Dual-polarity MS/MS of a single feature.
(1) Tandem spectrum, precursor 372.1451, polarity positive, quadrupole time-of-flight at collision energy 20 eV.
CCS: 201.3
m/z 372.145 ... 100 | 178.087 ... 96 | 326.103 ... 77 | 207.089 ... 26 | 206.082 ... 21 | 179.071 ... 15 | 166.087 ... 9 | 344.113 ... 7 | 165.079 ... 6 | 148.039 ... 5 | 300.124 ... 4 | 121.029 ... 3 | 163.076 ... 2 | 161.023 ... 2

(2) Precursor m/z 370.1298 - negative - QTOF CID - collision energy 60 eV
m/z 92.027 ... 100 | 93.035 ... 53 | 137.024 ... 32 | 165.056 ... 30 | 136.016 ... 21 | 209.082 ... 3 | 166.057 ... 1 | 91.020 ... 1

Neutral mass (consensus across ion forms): 371.1378 from 372.1451 as [M+H]+; 371.1371 from 370.1298 as [M-H]-
FORMULA: C20H21NO6
FRAGMENTS: from the [M+H]+ precursor, 326.103 C18H16NO5+, 207.089 C11H13NO3+, 206.082 C11H12NO3+, 179.071 C10H11O3+, 178.087 C10H12NO2+
NAME: ethyl 4-{[(3,4-dihydro-2H-1,5-benzodioxepin-7-yl)carbamoyl]methoxy}benzoate
SMILES: CCOC(=O)c1ccc(OCC(=O)Nc2ccc3c(c2)OCCCO3)cc1
